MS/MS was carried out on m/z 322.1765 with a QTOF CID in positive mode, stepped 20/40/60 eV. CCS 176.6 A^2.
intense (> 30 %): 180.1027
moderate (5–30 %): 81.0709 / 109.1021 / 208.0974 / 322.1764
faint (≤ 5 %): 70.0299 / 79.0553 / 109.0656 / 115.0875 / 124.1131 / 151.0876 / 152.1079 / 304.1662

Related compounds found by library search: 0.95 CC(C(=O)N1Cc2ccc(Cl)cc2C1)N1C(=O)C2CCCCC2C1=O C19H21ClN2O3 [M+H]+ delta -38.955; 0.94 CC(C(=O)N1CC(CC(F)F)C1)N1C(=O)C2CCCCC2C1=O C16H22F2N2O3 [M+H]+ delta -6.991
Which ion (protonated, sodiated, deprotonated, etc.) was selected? [M+H]+
Exact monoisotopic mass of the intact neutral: 321.1689
Identify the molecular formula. C16H23N3O4
Molecular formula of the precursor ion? C16H24N3O4+
Main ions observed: 208.0974 C11H14NO3+, 180.1027 C10H14NO2+, 81.0709 C6H9+
Structural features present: amide; lactam; imide
Candidate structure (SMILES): CC(C(=O)NC1CCCNC1=O)N1C(=O)C2CCCCC2C1=O
